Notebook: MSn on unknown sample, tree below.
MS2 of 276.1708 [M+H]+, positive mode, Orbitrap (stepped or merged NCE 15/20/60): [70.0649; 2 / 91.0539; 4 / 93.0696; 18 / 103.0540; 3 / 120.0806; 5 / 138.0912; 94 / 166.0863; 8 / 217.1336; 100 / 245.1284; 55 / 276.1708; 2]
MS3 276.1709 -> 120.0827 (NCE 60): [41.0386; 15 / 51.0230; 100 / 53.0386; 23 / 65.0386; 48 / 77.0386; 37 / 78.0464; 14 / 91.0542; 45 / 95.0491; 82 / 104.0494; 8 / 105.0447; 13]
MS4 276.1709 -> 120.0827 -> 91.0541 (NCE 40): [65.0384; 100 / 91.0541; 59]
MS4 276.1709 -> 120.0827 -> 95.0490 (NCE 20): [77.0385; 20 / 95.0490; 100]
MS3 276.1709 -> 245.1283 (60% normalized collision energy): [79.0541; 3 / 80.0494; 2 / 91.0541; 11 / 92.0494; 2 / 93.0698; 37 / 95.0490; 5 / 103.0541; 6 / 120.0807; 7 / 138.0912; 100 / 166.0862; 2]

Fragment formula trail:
C15H22N3O2+ -(CH5N)-> C14H17N2O2+
Formula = C15H21N3O2
Smiles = C1(C(=O)NC)CCCN1C(=O)c1ccc(C(C)C)cn1
